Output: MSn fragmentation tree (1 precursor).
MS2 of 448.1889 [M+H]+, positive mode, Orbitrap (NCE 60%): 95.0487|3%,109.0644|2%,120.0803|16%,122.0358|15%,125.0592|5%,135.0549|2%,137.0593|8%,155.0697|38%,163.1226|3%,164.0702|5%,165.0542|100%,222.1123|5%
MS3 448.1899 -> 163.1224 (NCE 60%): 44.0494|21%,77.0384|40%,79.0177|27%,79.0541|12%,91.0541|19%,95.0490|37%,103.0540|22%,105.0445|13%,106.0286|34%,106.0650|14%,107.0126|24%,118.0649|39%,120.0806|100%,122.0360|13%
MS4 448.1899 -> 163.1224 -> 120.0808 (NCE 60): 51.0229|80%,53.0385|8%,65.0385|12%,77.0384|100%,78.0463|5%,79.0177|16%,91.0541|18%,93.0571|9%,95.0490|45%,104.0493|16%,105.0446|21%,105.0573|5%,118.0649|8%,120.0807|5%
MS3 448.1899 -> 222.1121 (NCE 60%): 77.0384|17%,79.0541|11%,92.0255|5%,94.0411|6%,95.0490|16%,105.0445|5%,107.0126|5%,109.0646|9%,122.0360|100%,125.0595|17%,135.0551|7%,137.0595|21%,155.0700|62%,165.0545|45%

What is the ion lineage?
C22H30N3O5S+ -(C12H15NO5S)-> C10H15N2+ -(C2H5N)-> C8H10N+
C22H30N3O5S+ -(C10H14N2O2S)-> C12H16NO3+
Question: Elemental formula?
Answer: C22H29N3O5S
Question: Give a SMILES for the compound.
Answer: N1(S(=O)(=O)CCCNC(=O)c2cc(OC)cc(OC)c2)CCN(c2ccccc2)CC1
